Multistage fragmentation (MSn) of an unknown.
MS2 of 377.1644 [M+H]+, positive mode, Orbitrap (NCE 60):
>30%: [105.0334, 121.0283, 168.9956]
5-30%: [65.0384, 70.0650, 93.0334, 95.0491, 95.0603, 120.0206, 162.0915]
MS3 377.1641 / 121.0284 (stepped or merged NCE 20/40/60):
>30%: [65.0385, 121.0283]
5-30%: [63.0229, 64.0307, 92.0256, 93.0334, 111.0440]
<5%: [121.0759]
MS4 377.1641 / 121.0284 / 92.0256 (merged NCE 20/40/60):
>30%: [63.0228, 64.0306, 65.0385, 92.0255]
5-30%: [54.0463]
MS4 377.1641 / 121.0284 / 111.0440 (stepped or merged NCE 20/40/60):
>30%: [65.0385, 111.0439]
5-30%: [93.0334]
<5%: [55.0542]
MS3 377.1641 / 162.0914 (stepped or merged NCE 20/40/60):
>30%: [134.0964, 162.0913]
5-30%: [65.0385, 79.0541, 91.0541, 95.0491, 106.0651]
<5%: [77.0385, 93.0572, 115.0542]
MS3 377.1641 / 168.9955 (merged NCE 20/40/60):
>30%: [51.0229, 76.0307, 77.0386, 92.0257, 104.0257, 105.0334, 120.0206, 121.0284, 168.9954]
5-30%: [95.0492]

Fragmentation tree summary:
C18H25N4O3S+, minus C8H13N3O2S gives C10H12NO+
C18H25N4O3S+, minus C11H20N4 gives C7H5O3S+
Chemical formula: C18H24N4O3S. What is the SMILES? Cn1cc(CCCNC(=O)c2cccc(S(=O)(=O)N3CCCC3)c2)cn1.
